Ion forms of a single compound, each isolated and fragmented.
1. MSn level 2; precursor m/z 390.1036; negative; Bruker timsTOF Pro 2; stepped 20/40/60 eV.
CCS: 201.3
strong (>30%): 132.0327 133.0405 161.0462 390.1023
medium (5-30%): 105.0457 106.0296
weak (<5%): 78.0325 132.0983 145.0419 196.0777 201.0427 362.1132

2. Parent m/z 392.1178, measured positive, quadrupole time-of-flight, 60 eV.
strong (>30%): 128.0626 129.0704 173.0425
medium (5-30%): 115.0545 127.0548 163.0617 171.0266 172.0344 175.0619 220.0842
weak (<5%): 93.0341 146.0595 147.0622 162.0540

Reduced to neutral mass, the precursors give 391.1109 from 390.1036 as [M-H]-; 391.1105 from 392.1178 as [M+H]+.
Question: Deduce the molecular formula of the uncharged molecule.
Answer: C20H17N5O2S
Question: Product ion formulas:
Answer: from the [M-H]- precursor, 201.0427 C9H5N4O2-; 161.0462 C7H5N4O-
Question: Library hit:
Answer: N-[phenyl(thiophen-2-yl)methyl]-2-[4-(1H-1,2,3,4-tetrazol-1-yl)phenoxy]acetamide
Question: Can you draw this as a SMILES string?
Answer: O=C(COc1ccc(-n2cnnn2)cc1)NC(c1ccccc1)c1cccs1
